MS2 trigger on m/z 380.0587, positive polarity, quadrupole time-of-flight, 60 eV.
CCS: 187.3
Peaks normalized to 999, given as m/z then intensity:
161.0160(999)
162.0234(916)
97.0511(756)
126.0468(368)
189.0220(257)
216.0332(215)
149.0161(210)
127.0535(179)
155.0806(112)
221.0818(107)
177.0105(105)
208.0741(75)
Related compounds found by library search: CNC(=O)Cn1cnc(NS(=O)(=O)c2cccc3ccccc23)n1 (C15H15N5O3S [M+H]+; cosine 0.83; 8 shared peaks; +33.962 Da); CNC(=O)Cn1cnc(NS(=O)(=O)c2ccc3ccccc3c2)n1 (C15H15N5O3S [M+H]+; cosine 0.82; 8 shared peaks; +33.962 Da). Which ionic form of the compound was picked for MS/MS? [M+H]+. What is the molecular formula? C15H14ClN5O3S. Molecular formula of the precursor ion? C15H15ClN5O3S+. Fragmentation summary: 126.0468 C10H6+, 97.0511 C3H5N4+. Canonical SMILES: CNC(=O)Cn1cnc(NS(=O)(=O)c2ccc(Cl)c3ccccc23)n1.
